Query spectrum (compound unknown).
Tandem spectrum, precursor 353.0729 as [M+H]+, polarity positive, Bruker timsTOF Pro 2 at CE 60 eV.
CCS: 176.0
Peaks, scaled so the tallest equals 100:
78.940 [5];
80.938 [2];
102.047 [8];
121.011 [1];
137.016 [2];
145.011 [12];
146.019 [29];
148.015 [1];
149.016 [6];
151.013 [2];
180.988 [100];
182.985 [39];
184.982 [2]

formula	C16H17ClN2O3S
rdbe	9
groups	ester; lactam; methoxy; tertiary amine; benzene ring; piperazine; thiophene
smiles	COC(=O)CC1C(=O)NCCN1Cc1sc2ccccc2c1Cl
